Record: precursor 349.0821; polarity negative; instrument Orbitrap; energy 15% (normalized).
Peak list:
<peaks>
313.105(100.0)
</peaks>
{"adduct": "[M+Cl]-", "neutral_mass": "314.1127", "formula": "C14H14N6O3", "smiles": "Cn1c(=O)c2c(ncn2CC(=O)Nc2ccncc2)n(C)c1=O"}
